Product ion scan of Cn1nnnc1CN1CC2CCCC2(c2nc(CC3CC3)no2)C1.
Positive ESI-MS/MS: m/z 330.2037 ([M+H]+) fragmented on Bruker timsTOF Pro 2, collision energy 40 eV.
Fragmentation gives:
```
{81.0699, 3} C6H9+
{82.0652, 21}
{93.0703, 3} C7H9+
{95.0857, 6} C7H11+
{98.0717, 2}
{107.0493, 2}
{109.0764, 15} C6H9N2+
{110.0967, 6} C7H12N+
{122.0968, 37} C8H12N+
{123.0553, 2} C6H7N2O+
{124.1124, 3} C8H14N+
{138.0917, 5}
{179.1184, 2} C10H15N2O+
{189.1389, 13} C12H17N2+
{192.1136, 74} C10H14N3O+
{217.1330, 4} C13H17N2O+
{246.1606, 100} C14H20N3O+
```
CCS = 176.4
